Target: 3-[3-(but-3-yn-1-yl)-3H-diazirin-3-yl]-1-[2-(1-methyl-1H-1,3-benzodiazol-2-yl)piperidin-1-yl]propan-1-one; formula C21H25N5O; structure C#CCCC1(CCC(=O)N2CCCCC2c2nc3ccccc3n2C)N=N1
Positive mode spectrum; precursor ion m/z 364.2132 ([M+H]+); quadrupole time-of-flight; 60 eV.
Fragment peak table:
* 77.0394 : 0.11
* 84.0816 : 0.58
* 91.0551 : 0.06
* 92.0503 : 0.29
* 133.0766 : 1.00
* 145.0766 : 0.07
* 157.0765 : 0.12
* 169.0765 : 0.06
* 170.0843 : 0.12
* 171.0917 : 0.10
* 183.0925 : 0.10
* 185.1075 : 0.07
Ion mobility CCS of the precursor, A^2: 183.7
